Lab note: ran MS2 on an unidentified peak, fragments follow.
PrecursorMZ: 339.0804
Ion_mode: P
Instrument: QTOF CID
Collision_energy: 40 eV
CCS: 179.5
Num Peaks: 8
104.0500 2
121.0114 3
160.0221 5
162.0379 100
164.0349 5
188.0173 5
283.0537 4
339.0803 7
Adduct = [M+H]+
Neutral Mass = 338.0725
Formula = C18H14N2O3S
Groups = amide, benzene ring, thiazole
Smiles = O=C(Nc1ccc2c(c1)OCCO2)c1cnc(-c2ccccc2)s1
